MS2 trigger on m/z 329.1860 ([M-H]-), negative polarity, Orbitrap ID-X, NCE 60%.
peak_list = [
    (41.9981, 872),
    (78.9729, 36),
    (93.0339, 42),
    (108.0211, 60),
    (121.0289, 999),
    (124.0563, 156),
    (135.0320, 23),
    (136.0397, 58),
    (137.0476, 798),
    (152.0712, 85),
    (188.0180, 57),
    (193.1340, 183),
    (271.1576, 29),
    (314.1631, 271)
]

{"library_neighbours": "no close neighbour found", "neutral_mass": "330.1943", "formula": "C19H26N2O3", "diagnostic_ions": "41.9981 = cyanate", "smiles": "COc1ccc(CNC(=O)NC23CC4CC(CC(C4)C2)C3)cc1O"}
